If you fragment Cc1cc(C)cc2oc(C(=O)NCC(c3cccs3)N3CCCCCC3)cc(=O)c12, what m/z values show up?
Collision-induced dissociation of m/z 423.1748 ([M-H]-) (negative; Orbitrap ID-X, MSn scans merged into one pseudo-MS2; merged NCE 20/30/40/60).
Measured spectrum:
w [below 5%]	61.988, 129.070 [C10H9-], 171.044 [C11H7O2-], 172.052 [C11H8O2-], 191.070, 423.173 [C24H27N2O3S-]
m [5-30%]	121.065, 163.076
s [above 30% of base peak]	173.060 [C11H9O2-]
